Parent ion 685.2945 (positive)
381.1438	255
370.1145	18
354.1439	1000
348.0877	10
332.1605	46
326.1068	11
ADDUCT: [2M+Na]+
NEUTRAL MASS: 331.1532
FORMULA: C17H21N3O4
INSTRUMENT: Bruker timsTOF Pro 2
COLLISION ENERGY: 20 eV
CCS: 247.6
